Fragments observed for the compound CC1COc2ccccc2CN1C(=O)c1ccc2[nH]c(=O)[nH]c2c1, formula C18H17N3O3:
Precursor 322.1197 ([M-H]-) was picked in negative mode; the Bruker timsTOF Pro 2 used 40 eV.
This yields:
{322.1196, 73} (C18H16N3O3-); {216.0777, 999} (C11H10N3O2-); {201.0540, 21}; {175.0511, 67} (C9H7N2O2-); {173.0724, 105}; {162.0917, 23} (C10H12NO-); {160.0275, 25} (C8H4N2O2-); {158.0359, 24} (C8H4N3O-); {133.0409, 562} (C7H5N2O-); {132.0329, 181} (C7H4N2O-); {131.0251, 22} (C7H3N2O-)
CCS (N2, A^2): 181.0
